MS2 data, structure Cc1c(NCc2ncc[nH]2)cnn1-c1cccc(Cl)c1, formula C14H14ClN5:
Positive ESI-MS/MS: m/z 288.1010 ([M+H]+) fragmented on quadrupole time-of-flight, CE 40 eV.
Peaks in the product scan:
strong (>30%): 81.0449 156.0683 191.0370
medium (5-30%): 152.0262 164.0269 208.0637 69.0450 145.0763 146.0835 143.0601 220.0639 173.0951 155.0602
weak (<5%): 138.0099 111.0002 158.0846
CCS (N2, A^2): 174.6
